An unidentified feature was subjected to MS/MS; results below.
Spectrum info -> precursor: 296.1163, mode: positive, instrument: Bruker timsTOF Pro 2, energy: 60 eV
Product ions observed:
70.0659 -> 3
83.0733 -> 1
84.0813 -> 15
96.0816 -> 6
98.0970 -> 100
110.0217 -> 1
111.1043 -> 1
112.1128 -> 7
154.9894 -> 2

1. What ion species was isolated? [M+H]+
2. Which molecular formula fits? C10H16F3N5S
3. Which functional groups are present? tertiary amine, thioether, piperidine, trifluoromethyl
4. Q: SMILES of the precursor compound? FC(F)(F)Cn1nnnc1SCCN1CCCCC1
